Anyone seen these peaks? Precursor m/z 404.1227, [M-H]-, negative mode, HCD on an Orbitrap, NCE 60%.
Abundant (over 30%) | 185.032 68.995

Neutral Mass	405.1300
Formula	C20H18F3N3O3
Groups	amide, benzene ring, imidazole, trifluoromethyl
Smiles	O=C(Cn1c(C(F)(F)F)nc2ccccc21)NCc1ccc2c(c1)OCCCO2
Name	N-[(3,4-DIHYDRO-2H-1,5-BENZODIOXEPIN-7-YL)METHYL]-2-[2-(TRIFLUOROMETHYL)-1H-1,3-BENZODIAZOL-1-YL]ACETAMIDE
